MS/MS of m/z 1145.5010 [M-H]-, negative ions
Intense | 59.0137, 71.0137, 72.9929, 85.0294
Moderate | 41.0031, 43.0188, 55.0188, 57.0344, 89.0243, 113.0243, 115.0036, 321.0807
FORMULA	C54H82O26
FRAGMENTS	113.0243 C5H5O3-, 85.0294 C4H5O2-, 72.9929 C2HO3-, 71.0137 C3H3O2-, 59.0137 C2H3O2-, 57.0344 C3H5O-, 55.0188 C3H3O-, 41.0031 C2HO-
SMILES	CC1OC(OC2C(OC3C(OC4C(OC5CCC6(C)C(CCC7(C)C6CC=C6C8CC(C)(C(=O)O)CCC8(C)CCC67C)C5(C)CO)OC(C(=O)O)C(O)C4O)OC(C(=O)O)C(O)C3O)OC(C(=O)O)C(O)C2O)C(O)C(O)C1O
INSTRUMENT	Orbitrap ID-X, MSn scans merged into one pseudo-MS2
COLLISION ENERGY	NCE 20/40/45/60 merged
